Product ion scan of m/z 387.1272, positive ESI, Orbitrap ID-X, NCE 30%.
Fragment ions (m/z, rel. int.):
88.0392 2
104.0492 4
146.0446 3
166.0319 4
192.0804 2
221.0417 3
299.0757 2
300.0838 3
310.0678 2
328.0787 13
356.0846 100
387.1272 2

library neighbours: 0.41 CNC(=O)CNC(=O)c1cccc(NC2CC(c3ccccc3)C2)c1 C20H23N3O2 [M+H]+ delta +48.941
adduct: [M+H]+
neutral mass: 386.1201
candidate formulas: C13H22Cl2F2N6O (-0.3 ppm), C22H18N4OS (-0.5 ppm), C22H24ClO2P (-0.8 ppm), C9H23ClF3N6O3P (-2.8 ppm); 76 CHNOPSFCl formulas within 5 ppm
formula: C22H18N4OS
class: Organosulfur compounds > Thioethers > Aryl thioethers
smiles: CNC(=O)c1ccccc1Sc1ccc2c(C=Cc3ccccn3)n[nH]c2c1
name: Axitinib
